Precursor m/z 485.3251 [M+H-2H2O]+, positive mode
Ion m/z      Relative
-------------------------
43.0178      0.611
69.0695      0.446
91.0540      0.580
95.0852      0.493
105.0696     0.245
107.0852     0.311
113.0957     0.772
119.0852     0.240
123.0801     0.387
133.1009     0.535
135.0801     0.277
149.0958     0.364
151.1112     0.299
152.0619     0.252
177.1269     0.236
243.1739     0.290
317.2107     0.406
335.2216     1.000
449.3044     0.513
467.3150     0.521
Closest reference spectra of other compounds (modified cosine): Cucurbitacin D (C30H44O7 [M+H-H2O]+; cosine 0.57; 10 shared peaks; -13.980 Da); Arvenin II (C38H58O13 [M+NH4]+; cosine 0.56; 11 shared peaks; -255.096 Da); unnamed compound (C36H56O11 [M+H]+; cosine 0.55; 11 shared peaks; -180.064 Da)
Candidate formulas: C21H47F3N6O3S (+1.4 ppm), C30H48O7 (-2.0 ppm), C25H50FN4O2PS (+2.6 ppm), C26H45ClN8O (-2.9 ppm); 52 CHNOPSFCl formulas within 5 ppm
Which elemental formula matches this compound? C30H48O7
Best-matching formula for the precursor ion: C30H45O5+
Fingerprint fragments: 69.0695 = prenyl cation
Which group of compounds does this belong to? Lipids and lipid-like molecules > Steroids and steroid derivatives
Biosynthetic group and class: Terpenoids / Triterpenoids
Please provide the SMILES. CC(C)(O)CCC(=O)C(C)(O)C1C(O)CC2(C)C3CC=C4C(CC(O)C(O)C4(C)C)C3(C)C(=O)CC12C
Any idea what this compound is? Cucurbitacin IIb
Producer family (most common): Cucurbitaceae
Instrument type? Orbitrap ID-X, MSn scans merged into one pseudo-MS2
Which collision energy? NCE 20/30/40/60 merged
